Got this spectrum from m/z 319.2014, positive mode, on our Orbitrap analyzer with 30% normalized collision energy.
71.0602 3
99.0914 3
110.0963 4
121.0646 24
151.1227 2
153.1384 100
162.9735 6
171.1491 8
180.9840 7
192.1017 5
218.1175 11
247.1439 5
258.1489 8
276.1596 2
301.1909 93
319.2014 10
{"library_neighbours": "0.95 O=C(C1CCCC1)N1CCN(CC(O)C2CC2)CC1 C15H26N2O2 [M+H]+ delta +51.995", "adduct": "[M+H]+", "formula": "C18H26N2O3", "fragments": "301.1909 C18H25N2O2+; 258.1489 C16H20NO2+; 247.1439 C14H19N2O2+; 218.1175 C13H16NO2+; 192.1017 C11H14NO2+; 171.1491 C9H19N2O+; 153.1384 C9H17N2+; 121.0646 C8H9O+", "smiles": "C1CN(C(=O)Cc2ccc(OC)cc2)CCN1CC(O)C1CC1"}
